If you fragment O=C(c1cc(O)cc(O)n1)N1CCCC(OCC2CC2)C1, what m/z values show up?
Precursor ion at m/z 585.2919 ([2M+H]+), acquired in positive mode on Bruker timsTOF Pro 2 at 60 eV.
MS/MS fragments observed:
strong (>30%): 138.0185 239.1028 84.0827 110.0241
medium (5-30%): 167.0436 251.1013 221.0937
